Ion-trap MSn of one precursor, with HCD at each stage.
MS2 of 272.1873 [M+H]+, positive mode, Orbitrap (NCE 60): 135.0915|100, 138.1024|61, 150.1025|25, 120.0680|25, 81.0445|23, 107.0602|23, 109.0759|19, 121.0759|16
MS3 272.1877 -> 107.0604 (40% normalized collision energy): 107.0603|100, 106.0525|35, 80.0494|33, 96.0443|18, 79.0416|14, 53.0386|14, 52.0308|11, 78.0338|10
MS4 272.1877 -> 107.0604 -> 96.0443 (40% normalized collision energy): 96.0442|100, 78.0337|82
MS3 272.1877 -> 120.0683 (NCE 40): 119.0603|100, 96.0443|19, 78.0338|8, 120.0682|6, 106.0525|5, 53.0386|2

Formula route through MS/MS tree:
C15H22N5+ -(C9H15N3)-> C6H7N2+
C15H22N5+ -(C8H14N3)-> C7H8N2+
{"formula": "C15H21N5", "smiles": "n1cc[nH]c1C1CCN(c2cc(CC)nc(C)n2)CC1"}
